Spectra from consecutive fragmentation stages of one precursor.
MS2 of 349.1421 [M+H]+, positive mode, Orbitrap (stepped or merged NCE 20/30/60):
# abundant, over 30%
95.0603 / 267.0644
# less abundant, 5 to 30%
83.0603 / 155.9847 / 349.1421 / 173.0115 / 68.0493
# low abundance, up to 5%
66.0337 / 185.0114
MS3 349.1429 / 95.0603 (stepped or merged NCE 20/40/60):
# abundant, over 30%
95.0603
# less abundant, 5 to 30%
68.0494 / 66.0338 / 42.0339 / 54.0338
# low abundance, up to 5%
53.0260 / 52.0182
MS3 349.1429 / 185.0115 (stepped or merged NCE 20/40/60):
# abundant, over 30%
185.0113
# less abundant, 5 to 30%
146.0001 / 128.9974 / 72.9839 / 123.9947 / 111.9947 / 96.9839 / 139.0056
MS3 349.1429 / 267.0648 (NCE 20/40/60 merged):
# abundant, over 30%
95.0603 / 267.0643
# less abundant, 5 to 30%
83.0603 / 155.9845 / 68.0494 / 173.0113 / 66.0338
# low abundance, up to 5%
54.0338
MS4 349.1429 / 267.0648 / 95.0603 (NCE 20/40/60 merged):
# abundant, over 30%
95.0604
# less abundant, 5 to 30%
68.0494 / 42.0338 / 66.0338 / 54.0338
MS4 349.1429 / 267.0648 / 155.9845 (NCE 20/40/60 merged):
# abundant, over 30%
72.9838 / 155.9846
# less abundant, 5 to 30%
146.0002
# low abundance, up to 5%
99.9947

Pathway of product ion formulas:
C17H22ClN4O2+, minus C12H15ClN2O2 gives C5H7N2+
C17H22ClN4O2+, minus C10H16N2 gives C7H6ClN2O2+
C17H22ClN4O2+, minus C6H10 gives C11H12ClN4O2+, minus C6H5ClN2O2 gives C5H7N2+
C17H22ClN4O2+, minus C6H10 gives C11H12ClN4O2+, minus C5H9N3 gives C6H3ClNO2+
formula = C17H21ClN4O2
smiles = Cc1[nH]ncc1CNC(=O)c1cnc(OC2CCCCC2)c(Cl)c1
